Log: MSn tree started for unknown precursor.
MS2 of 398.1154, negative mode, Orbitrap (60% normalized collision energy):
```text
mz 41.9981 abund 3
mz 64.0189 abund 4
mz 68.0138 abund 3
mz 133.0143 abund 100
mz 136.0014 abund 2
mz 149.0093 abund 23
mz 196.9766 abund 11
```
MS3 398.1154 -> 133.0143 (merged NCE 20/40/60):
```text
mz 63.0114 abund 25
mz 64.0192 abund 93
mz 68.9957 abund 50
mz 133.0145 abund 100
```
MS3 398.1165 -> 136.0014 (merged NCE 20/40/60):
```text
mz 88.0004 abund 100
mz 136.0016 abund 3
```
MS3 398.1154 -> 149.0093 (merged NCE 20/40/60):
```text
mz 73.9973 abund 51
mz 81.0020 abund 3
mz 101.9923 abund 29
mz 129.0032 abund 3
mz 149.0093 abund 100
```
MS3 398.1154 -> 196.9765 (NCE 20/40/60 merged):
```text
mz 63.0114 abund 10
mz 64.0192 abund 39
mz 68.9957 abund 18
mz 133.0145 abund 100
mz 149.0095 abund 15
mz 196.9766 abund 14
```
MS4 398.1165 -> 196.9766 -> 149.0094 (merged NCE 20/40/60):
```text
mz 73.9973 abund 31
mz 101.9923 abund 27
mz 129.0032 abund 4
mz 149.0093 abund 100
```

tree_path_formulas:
C18H19F3N3O2S- -(C13H17N2)-> C5H2F3NO2S- -(OS)-> C5H2F3NO-
Precursor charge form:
[M-H]-
Molecular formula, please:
C18H20F3N3O2S
Please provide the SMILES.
Cc1ccc2c(c1)C1CN(C)CCC1N2S(=O)(=O)c1c[nH]c(C(F)(F)F)c1
